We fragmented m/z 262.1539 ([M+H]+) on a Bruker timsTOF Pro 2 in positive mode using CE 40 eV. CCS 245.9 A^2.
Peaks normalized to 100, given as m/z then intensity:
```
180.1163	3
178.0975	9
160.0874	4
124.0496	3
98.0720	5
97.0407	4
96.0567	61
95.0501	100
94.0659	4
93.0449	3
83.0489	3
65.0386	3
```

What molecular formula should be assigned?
C14H19N3O2
Translate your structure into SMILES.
Cc1ccc(Cn2nccc2NC(=O)CC(C)C)o1
